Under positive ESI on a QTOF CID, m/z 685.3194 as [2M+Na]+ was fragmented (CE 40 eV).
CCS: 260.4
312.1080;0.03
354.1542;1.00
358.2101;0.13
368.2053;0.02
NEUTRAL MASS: 331.1644
FORMULA: C16H21N5O3
PRECURSOR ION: C32H42N10NaO6+
SMILES: CC(C)Oc1cc(C(=O)N2CCOC(c3nncn3C)C2)ccn1
NAME: 2-(4-methyl-4H-1,2,4-triazol-3-yl)-4-[2-(propan-2-yloxy)pyridine-4-carbonyl]morpholine
